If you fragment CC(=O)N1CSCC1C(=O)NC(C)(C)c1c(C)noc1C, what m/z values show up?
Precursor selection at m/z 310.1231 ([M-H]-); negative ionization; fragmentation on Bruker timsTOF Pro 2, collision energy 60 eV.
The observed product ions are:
Ion at 127.052, int. 7 [C5H7N2O2-] / Ion at 123.057, int. 9 [C6H7N2O-] / Ion at 102.001, int. 72 [C3H4NOS-] / Ion at 85.041, int. 100 [C3H5N2O-] / Ion at 84.046, int. 66 [C4H6NO-] / Ion at 78.034, int. 7 [C5H4N-] / Ion at 68.014, int. 15 [C3H2NO-]
